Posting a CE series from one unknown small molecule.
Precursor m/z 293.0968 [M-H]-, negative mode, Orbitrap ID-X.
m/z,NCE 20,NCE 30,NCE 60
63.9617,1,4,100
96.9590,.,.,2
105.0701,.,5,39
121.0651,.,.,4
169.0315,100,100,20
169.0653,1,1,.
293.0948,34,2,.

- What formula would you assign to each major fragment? 105.0701 C8H9-, 63.9617 O2S-
- What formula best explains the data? C14H18N2O3S
- Tentative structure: Cc1ccc(S(=O)(=O)Nc2cc(C(C)C)on2)c(C)c1
